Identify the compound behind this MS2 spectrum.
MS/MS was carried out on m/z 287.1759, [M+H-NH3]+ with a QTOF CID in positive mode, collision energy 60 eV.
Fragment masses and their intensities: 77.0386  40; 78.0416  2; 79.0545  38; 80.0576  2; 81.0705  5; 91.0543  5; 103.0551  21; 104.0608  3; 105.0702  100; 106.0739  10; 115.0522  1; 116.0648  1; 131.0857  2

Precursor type [M+H-NH3]+; M(neutral) = 287.1759 + 16.0193 = 303.1952 Da.
Considering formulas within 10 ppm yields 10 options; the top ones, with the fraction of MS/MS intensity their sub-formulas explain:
C10H25N9S -0.6 ppm, 93%
C17H25N3O2 +1.6 ppm, 99%
C14H26FN3O3 -2.1 ppm, 89%
C10H22FN9O +6.7 ppm, 98%
C15H24F3N3 +9.7 ppm, 93%
Taking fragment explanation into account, C17H25N3O2 ranks highest (+1.6 ppm; RDBE 7).
Fragment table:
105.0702 C8H9+, loss of C9H14N2O2
103.0551 C8H7+, loss of C9H16N2O2
91.0543 C7H7+, loss of C10H16N2O2
79.0545 C6H7+, loss of C11H16N2O2
77.0386 C6H5+, loss of C11H18N2O2; phenyl
Which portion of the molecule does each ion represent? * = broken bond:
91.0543 *c1cccc(C)c1
77.0386 *c1cccc(*)c1
The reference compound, Cc1cccc(C2(CNC(C)C(=O)NC(N)=O)CCCC2)c1, has the formula C17H25N3O2.
